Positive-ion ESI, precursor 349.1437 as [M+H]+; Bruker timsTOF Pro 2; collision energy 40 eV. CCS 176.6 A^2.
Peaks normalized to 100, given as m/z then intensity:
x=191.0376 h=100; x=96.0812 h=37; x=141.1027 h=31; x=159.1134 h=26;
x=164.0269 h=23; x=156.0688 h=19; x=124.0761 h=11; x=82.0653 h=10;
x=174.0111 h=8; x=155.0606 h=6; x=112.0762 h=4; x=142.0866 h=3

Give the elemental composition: C17H21ClN4O2. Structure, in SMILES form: NC(=O)CC1(O)CCCN(Cc2c[nH]nc2-c2cccc(Cl)c2)C1.
